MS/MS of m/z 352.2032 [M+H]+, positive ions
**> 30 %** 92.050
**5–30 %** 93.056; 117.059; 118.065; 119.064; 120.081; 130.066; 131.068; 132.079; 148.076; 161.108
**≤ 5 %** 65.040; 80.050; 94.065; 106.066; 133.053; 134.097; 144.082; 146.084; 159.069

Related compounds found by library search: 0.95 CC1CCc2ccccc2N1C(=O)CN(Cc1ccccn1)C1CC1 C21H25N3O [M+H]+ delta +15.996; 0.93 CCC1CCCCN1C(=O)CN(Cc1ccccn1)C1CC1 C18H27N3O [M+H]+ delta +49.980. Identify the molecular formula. C21H25N3O2. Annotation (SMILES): COc1ccc2c(c1)CCCN2C(=O)CN(Cc1ccccn1)C1CC1. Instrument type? Bruker timsTOF Pro 2. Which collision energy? 60 eV.
